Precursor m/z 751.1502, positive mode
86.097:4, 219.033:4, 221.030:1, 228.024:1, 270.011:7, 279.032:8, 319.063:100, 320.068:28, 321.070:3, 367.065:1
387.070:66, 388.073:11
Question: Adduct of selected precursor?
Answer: [2M+Na]+
Question: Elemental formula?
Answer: C16H14F2N4O2S
Question: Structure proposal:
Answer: O=C(c1cnn2c(-c3cccs3)ccnc12)N1CCC(OC(F)F)C1
Question: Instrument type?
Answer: Bruker timsTOF Pro 2
Question: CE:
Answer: 60 eV
Question: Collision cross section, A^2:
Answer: 268.0
